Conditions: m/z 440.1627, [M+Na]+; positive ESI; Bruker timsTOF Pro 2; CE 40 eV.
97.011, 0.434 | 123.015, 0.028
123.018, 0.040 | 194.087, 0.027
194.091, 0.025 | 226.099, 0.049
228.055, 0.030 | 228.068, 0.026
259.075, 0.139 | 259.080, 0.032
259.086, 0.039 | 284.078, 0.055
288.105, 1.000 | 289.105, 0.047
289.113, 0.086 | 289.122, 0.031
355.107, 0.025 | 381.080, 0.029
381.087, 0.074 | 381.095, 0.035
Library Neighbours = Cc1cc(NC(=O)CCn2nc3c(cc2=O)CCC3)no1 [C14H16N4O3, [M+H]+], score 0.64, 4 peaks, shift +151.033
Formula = C21H27N3O4S
Precursor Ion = C21H27N3NaO4S+
Smiles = CCCNC(=O)NC(=O)CN1CCc2cc(OC)c(OC)cc2C1c1cccs1
